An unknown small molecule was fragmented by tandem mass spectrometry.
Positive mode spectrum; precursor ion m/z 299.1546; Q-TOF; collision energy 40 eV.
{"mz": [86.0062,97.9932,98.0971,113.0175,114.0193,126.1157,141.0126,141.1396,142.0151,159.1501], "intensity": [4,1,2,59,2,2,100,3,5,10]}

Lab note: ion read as [M+H]+, so M = 299.1546 - 1.0073 = 298.1473 Da.
Against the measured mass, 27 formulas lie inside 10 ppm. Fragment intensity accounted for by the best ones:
C10H23FN4O3S -0.6 ppm, 11%
C13H22N4O2S +3.3 ppm, 96%
C12H24ClFN2O3 +4.6 ppm, 65%
C8H20F2N8S -8.9 ppm, 38%
Only C13H22N4O2S explains m/z 86.0062, assigning it to C3H4NS+; C12H24ClFN2O3 does not.
C13H22N4O2S accounts for the largest share of fragment intensity and is selected (+3.3 ppm, RDBE 5).
Key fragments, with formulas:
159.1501 C8H19N2O+, loss of C5H4N2OS
141.1396 C8H17N2+, loss of C5H6N2O2S
141.0126 C5H5N2OS+, loss of C8H18N2O
113.0175 C4H5N2S+, loss of C9H18N2O2
86.0062 C3H4NS+, loss of C10H19N3O2
Structural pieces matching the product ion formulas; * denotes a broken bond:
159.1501 *N1CCN(CC(C)O)CC1C
141.1396 *C(C)CN1CCN(*)C(C)C1
141.0126 *C(=O)c1cnc(NC)s1
113.0175 *c1cnc(NC)s1
The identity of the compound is CNc1ncc(C(=O)N2CCN(CC(C)O)CC2C)s1, formula C13H22N4O2S.
